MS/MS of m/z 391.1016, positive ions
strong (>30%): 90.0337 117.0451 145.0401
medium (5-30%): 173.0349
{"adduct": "[M+H]+", "formula": "C18H13F3N4O3", "smiles": "CN(CC(=O)Nc1ccc(F)c(F)c1F)C(=O)c1n[nH]c(=O)c2ccccc12", "name": "2-[N-methyl-1-(4-oxo-3,4-dihydrophthalazin-1-yl)formamido]-N-(2,3,4-trifluorophenyl)acetamide", "instrument": "Bruker timsTOF Pro 2", "collision_energy": "60 eV", "ccs": "187.2"}
